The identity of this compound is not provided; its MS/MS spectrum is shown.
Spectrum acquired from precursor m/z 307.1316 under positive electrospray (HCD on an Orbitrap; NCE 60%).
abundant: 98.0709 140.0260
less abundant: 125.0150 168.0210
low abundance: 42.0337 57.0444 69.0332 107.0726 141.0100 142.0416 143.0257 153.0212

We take [M+H]+, so the intact neutral weighs 307.1316 - 1.0073 = 306.1243 Da.
Accurate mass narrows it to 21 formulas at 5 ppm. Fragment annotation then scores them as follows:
C14H19N4O2P -0.8 ppm, 100%
C13H15FN6O2 +0.9 ppm, 100%
C15H19ClN4O -1.4 ppm, 100%
C10H16F2N6O3 -2.8 ppm, 98%
C11H20FN4O3P -4.5 ppm, 100%
Candidates C15H19ClN4O and C14H19N4O2P explain the spectrum equally; C15H19ClN4O is correct (-1.4 ppm, RDBE 8).
MS2 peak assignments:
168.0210 C8H7ClNO+, loss of C7H13N3
140.0260 C7H7ClN+, loss of C8H13N3O
125.0150 C7H6Cl+, loss of C8H14N4O; chlorobenzyl
98.0709 C4H8N3+, loss of C11H12ClNO
Each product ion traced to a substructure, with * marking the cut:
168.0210 *C(=O)Nc1cc(Cl)ccc1C
140.0260 *Nc1cc(Cl)ccc1C
125.0150 *c1cc(Cl)ccc1C
98.0709 *n1nc(C)nc1C
Assigned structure Cc1nc(C)n(C(C)CC(=O)Nc2cc(Cl)ccc2C)n1; molecular formula C15H19ClN4O.
